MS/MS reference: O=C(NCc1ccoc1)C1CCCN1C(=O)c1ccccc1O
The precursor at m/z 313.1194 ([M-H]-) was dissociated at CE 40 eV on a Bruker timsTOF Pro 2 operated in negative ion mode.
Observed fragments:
93.035 12
96.046 26
113.072 57
114.056 100
118.029 5
121.029 8
144.044 5
162.055 3
165.067 5
170.061 5
188.071 5
190.087 17
191.084 7
193.099 80
198.057 3
216.067 25
